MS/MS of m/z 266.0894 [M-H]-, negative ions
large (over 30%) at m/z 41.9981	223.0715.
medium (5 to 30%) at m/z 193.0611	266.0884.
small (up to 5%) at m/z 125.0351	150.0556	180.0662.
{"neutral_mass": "267.0968", "formula": "C10H13N5O4", "fragments": "223.0715 C10H11N2O4-, 193.0611 C9H9N2O3-, 125.0351 C5H5N2O2-, 41.9981 CNO-", "groups": "alcohol, pyrimidine", "smiles": "C1(CO)OC(n2cc(C)c(=O)[nH]c2=O)CC1N=[N+]=[N-]", "name": "zidovudine [azt]", "instrument": "Orbitrap ID-X", "collision_energy": "20% (normalized)"}
